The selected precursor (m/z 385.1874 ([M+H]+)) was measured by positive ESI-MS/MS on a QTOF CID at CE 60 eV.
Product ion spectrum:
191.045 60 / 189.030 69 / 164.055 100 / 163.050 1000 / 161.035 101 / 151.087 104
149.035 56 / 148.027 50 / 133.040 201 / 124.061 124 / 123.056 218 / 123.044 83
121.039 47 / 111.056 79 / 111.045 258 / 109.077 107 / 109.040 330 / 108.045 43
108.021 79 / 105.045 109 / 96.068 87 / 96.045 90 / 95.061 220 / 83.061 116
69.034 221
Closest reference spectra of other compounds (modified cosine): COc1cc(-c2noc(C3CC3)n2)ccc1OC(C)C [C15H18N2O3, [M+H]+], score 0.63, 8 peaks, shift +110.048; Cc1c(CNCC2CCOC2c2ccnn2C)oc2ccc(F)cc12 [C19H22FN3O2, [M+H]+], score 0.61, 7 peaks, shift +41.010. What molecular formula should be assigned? C20H24N4O4. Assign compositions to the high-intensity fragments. 163.050 C8H7N2O2+, 109.040 C5H5N2O+, 69.034 C4H5O+. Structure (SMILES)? COc1cc(-c2noc(C3CCOC3c3ccnn3C)n2)ccc1OC(C)C.
